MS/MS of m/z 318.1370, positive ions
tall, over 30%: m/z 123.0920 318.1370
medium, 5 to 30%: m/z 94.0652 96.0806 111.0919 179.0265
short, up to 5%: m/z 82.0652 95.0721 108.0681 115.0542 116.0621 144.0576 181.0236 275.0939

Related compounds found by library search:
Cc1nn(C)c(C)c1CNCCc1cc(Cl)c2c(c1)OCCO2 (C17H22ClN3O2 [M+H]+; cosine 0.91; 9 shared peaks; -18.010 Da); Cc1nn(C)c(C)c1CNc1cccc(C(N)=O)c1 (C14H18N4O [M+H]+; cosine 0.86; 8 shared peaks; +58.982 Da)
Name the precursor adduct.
[M+H]+
Chemical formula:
C17H20ClN3O
MS2 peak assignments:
179.0265 C10H8ClO+, 123.0920 C7H11N2+, 116.0621 C9H8+, 115.0542 C9H7+, 111.0919 C6H11N2+, 108.0681 C6H8N2+, 94.0652 C6H8N+
Loss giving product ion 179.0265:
C7H13N3
Sum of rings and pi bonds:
9
Give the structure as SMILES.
Cc1nn(C)c(C)c1CNCC1=Cc2cc(Cl)ccc2OC1
MS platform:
Bruker timsTOF Pro 2
Energy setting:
stepped 20/40/60 eV
CCS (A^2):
167.2
